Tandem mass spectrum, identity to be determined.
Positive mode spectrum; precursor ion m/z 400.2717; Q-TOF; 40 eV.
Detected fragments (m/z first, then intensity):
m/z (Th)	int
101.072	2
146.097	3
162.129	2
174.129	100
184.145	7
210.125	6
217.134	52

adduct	[M+H]+
formula	C22H33N5O2
groups	aniline nitrogen, urea, benzene ring, piperidine
smiles	O=C(NCc1ccccc1N1CCCCC1)N1CCC(N2CCCNC2=O)CC1
name	4-(2-oxo-1,3-diazinan-1-yl)-N-{[2-(piperidin-1-yl)phenyl]methyl}piperidine-1-carboxamide
